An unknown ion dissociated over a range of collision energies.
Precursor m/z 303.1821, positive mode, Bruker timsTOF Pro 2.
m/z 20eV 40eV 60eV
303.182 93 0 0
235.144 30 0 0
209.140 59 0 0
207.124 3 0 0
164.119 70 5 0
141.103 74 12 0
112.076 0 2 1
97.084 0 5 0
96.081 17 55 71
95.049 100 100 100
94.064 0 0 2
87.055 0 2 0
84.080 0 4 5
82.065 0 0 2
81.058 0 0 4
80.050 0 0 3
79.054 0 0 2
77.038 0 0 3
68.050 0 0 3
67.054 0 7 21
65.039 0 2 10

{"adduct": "[M+H]+", "formula": "C16H22N4O2", "smiles": "CC(NC(=O)CN1CCCC1Cn1cccn1)c1ccco1"}
